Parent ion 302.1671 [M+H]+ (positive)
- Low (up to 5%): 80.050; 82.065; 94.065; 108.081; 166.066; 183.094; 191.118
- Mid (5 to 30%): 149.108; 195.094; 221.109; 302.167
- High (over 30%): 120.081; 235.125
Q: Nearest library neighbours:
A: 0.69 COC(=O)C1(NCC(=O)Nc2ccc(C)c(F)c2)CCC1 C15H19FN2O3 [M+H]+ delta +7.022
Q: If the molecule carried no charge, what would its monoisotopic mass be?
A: 301.1590
Q: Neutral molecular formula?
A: C17H20FN3O
Q: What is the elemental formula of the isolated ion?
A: C17H21FN3O+
Q: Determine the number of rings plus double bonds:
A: 9
Q: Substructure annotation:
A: amide, tertiary amine, benzene ring, pyrrolidine, aryl fluoride
Q: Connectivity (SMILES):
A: O=C(CCN1CCCC1c1ccc[nH]1)Nc1ccccc1F
Q: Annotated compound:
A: N-(2-fluorophenyl)-3-[2-(1H-pyrrol-2-yl)pyrrolidin-1-yl]propanamide
Q: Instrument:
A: Bruker timsTOF Pro 2
Q: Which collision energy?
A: 20 eV
Q: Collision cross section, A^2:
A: 170.8
